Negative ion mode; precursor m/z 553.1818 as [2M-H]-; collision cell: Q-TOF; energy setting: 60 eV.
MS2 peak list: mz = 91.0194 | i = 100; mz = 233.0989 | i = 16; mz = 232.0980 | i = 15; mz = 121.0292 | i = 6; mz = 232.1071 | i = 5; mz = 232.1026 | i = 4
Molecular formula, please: C14H15NO5
Q: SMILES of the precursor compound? O=C(O)C1CCCN(C(=O)c2cccc3c2OCO3)C1
